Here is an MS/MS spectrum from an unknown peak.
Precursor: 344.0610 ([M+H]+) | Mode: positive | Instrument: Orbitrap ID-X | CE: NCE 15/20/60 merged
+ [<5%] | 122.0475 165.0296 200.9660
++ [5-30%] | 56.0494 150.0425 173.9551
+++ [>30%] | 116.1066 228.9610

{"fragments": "228.9610 C7H6BrN2O2+; 173.9551 C5H5BrNO+; 116.1066 C6H14NO+", "formula": "C13H18BrN3O3", "groups": "urea; pyridine; aryl bromide", "smiles": "CC(C)OC1CN(C(=O)Nc2cn(C)cc(Br)c2=O)C1"}
